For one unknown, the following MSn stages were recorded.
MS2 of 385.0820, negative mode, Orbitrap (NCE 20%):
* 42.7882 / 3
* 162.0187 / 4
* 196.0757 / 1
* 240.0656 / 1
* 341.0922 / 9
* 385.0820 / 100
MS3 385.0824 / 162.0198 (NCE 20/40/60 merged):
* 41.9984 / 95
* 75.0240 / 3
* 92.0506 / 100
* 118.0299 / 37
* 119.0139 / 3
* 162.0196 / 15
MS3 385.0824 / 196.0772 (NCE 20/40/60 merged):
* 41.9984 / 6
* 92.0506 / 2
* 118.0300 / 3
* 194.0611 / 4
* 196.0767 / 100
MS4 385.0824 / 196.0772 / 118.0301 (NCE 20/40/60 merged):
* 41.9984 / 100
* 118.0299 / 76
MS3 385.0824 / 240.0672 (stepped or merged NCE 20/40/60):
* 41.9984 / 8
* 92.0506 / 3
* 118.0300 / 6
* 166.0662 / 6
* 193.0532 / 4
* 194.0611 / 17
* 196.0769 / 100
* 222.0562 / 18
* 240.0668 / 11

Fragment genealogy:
C22H13N2O5-, minus C14H9NO2 gives C8H4NO3-
C22H13N2O5-, minus C9H3NO4 gives C13H10NO-, minus C6H6 gives C7H4NO-
C22H13N2O5-, minus C8H3NO2 gives C14H10NO3-
Question: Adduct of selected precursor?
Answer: [M-H]-
Question: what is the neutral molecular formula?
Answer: C22H14N2O5
Question: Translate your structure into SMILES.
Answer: O=C(O)c1cccc(NC(=O)c2ccc3c(c2)C(=O)N(c2ccccc2)C3=O)c1
